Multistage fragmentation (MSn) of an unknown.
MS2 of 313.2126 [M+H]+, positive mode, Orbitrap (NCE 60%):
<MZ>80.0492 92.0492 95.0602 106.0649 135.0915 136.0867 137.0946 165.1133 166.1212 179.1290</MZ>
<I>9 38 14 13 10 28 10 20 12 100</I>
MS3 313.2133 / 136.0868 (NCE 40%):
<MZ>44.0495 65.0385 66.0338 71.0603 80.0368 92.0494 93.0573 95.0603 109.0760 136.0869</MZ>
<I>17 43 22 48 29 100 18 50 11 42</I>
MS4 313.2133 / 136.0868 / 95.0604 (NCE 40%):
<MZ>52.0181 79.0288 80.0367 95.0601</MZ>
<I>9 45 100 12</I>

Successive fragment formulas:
C17H25N6+, minus C10H15N3 gives C7H10N3+, minus C2H3N gives C5H7N2+
Give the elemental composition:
C17H24N6
Which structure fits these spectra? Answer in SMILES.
Cc1cc(N2CCN(Cc3ccncc3)CC2)nc(N(C)C)n1
